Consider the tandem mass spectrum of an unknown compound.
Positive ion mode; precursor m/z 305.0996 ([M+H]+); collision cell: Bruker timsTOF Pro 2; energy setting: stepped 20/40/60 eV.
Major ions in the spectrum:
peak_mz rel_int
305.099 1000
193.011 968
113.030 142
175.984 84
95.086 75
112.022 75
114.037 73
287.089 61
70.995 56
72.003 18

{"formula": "C12H20N2O3S2", "name": "N-[2-(hydroxymethyl)-2-methylcyclopentyl]-2,4-dimethyl-1,3-thiazole-5-sulfonamide", "smiles": "Cc1nc(C)c(S(=O)(=O)NC2CCCC2(C)CO)s1"}
